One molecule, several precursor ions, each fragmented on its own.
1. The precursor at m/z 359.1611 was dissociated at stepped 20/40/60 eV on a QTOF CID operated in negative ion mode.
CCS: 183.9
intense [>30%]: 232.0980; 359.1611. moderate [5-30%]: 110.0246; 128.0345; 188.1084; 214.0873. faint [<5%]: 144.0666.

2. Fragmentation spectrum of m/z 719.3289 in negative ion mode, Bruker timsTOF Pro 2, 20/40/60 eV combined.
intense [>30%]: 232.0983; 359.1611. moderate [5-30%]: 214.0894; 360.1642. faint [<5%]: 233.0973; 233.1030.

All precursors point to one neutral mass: 360.1684 from 359.1611 as [M-H]-; 360.1681 from 719.3289 as [2M-H]-.
Based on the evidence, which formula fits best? C19H24N2O5. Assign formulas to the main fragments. from the [2M-H]- precursor, 359.1611 C19H23N2O5-; 214.0894 C13H12NO2-. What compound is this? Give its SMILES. O=C(O)CC1CN(C(=O)C2CC(=O)N(CCc3ccccc3)C2)CCO1. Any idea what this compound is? 2-{4-[5-oxo-1-(2-phenylethyl)pyrrolidine-3-carbonyl]morpholin-2-yl}acetic acid.
